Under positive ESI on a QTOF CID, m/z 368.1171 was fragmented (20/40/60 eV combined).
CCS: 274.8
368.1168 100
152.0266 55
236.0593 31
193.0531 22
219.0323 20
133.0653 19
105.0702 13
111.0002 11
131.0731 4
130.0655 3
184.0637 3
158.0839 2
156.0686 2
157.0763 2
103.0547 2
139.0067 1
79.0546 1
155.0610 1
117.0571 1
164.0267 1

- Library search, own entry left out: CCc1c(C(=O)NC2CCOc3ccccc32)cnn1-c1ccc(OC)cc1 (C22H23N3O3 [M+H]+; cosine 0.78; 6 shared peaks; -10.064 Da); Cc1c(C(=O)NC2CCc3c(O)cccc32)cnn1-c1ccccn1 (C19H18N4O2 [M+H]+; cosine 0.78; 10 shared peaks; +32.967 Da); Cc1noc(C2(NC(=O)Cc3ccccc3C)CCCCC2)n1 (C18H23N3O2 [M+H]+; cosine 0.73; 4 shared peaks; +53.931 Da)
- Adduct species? [M+H]+
- Candidate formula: C20H18ClN3O2
- Proposed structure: c1ccc2c(c1)C(NC(=O)c1cnn(-c3ccccc3Cl)c1C)CCO2
